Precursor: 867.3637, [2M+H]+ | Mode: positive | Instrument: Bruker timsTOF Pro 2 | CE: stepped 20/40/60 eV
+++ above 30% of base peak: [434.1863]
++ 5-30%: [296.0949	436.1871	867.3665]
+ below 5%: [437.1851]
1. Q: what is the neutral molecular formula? C20H27N5O4S
